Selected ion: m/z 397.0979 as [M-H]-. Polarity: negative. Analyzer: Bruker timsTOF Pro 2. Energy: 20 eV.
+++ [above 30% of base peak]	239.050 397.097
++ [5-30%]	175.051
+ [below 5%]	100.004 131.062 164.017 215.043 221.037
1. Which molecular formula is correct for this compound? C19H18N4O4S
2. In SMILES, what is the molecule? NC(=O)c1c(NC(=O)COC(=O)Cn2cnc3ccccc32)sc2c1CCC2
